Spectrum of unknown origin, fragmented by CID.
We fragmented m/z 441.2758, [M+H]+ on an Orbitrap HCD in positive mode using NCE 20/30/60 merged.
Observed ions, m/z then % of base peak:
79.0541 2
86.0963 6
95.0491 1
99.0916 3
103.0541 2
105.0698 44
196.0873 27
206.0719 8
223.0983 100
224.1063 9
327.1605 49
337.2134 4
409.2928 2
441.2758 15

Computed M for [M+H]+: 441.2758 - 1.0073 = 440.2685
Even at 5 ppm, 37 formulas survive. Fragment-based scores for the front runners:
C23H37FN2O5 -0.3 ppm, 85%
C27H32N6 -0.7 ppm, 99%
C24H41FN2S2 -2.3 ppm, 85%
Most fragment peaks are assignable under C27H32N6, so it is kept (-0.7 ppm, RDBE 15).
Candidate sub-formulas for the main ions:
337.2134 C19H25N6+, loss of C8H8
327.1605 C21H19N4+, loss of C6H14N2
224.1063 C13H12N4+, loss of C14H21N2
223.0983 C13H11N4+, loss of C14H22N2
206.0719 C13H8N3+, loss of C14H25N3
196.0873 C12H10N3+, loss of C15H23N3
105.0698 C8H9+, loss of C19H24N6
99.0916 C5H11N2+, loss of C22H22N4
86.0963 C5H12N+, loss of C22H21N5
For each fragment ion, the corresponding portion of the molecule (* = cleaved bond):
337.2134 *Nc1ncnc2[nH]c(-c3ccc(CN4CCN(CC)CC4)cc3)cc12
327.1605 *Cc1ccc(-c2cc3c(NC(C)c4ccccc4)ncnc3[nH]2)cc1
206.0719 *Cc1ccc(-c2cc3c(*)ncnc3[nH]2)cc1
196.0873 *c1ccc(-c2cc3c(*)ncnc3[nH]2)cc1
Which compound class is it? Substituted pyrroles
This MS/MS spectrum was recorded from CCN1CCN(Cc2ccc(-c3cc4c(NC(C)c5ccccc5)ncnc4[nH]3)cc2)CC1, which has the formula C27H32N6.
